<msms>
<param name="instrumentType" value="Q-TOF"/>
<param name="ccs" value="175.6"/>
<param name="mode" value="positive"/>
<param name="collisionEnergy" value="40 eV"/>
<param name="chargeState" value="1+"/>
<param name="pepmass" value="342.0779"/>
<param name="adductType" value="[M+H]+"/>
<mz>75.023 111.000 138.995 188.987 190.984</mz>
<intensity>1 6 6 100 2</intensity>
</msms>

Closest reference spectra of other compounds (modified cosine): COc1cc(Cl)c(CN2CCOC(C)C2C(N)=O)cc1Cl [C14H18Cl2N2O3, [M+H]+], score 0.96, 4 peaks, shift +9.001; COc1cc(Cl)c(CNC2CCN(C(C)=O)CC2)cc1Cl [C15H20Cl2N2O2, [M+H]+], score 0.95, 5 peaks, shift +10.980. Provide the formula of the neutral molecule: C15H17Cl2N3O2. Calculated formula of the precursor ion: C15H18Cl2N3O2+. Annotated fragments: 188.987 C8H7Cl2O+; 138.995 C7H4ClO+; 111.000 C6H4Cl+. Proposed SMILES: COc1cc(Cl)c(CNC2CCOC2c2ccn[nH]2)cc1Cl. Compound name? (2S,3S)-N-[(2,5-dichloro-4-methoxyphenyl)methyl]-2-(1H-pyrazol-5-yl)oxolan-3-amine.
